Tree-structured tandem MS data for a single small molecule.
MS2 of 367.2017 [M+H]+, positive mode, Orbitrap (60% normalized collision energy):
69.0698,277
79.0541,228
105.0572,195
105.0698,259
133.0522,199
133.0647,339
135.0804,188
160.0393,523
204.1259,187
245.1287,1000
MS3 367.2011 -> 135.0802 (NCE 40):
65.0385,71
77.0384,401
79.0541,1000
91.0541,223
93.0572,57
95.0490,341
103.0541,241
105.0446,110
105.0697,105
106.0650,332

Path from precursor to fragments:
C22H27N2O3+ -(C13H16N2O2)-> C9H11O+
1. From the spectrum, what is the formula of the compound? C22H26N2O3
2. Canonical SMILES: CCc1cccc(OCC(=O)Nc2cccc(C(=O)N3CCCCC3)c2)c1
